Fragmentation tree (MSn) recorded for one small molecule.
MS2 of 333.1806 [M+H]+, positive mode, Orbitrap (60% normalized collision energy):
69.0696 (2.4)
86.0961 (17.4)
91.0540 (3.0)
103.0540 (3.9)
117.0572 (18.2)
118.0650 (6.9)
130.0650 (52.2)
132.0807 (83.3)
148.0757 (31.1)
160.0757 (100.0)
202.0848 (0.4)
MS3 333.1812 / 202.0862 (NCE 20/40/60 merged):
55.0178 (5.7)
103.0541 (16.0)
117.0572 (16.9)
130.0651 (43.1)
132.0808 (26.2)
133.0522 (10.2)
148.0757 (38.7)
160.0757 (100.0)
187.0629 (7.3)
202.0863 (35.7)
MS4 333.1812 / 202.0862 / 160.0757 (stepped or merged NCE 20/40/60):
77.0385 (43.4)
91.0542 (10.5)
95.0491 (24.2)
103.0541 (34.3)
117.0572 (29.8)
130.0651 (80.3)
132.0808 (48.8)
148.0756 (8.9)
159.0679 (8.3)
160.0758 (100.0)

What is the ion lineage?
C18H25N2O4+, minus C6H13NO2 gives C12H12NO2+, minus C2H2O gives C10H10NO+
Molecular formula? C18H24N2O4. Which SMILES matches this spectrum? CC(C)CC(NC(=O)CCn1ccc2cccc(OC)c21)C(=O)O.
